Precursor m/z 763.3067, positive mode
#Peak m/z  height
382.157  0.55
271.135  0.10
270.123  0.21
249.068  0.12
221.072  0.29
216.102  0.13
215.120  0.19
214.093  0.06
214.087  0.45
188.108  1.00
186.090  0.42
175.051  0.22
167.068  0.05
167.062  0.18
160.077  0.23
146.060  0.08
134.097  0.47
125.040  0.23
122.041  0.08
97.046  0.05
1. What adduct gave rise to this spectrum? [2M+H]+
2. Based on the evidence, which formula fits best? C21H20FN3O3
3. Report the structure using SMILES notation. CCc1ccc(N2CC(c3nc(COc4ccccc4F)no3)CC2=O)cc1
4. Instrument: Bruker timsTOF Pro 2
5. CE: 60 eV
6. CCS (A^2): 269.5
